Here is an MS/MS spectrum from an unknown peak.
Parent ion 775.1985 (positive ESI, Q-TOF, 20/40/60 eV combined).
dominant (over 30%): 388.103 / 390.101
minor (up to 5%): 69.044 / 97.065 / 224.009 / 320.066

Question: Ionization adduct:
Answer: [2M+H]+
Question: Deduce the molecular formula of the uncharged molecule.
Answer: C17H17ClF3N3O2
Question: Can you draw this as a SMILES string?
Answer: O=C(NC1CC(Cn2ccnc2)CC1O)c1cc(Cl)cc(C(F)(F)F)c1
